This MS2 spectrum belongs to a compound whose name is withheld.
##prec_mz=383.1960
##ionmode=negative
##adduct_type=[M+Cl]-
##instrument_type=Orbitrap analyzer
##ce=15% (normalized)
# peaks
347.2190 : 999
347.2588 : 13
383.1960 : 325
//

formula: C17H28N6O2
smiles: CCCC(=O)NCC(=O)Nc1c(C)nc(N2CCN(C)CC2)nc1C
